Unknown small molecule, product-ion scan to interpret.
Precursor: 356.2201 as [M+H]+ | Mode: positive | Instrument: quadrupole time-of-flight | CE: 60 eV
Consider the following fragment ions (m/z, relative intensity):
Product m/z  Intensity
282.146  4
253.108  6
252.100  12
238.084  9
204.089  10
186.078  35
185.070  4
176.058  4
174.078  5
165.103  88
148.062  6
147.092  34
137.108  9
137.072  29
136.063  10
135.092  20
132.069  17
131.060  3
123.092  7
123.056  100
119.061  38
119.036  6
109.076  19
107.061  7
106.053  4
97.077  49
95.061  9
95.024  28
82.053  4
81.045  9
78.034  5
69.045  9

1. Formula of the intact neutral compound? C18H25N7O
2. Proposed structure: CCn1ccnc1C1OCCC1Nc1ncnc2c1cnn2C(C)(C)C
